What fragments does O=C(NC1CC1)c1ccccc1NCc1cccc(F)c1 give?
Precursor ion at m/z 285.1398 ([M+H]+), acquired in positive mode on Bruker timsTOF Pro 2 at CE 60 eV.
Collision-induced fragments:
s (over 30%): 109.045 [C7H6F+] | m (5 to 30%): 83.029 77.039 [C6H5+] 183.061 [C13H8F+] 132.045 [C8H6NO+] 95.030 [C6H4F+] 104.050 [C7H6N+] | w (up to 5%): 198.072 [C13H9FN+] 89.039 [C7H5+] 123.025 105.033 [C7H5O+] 180.082
CCS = 165.9
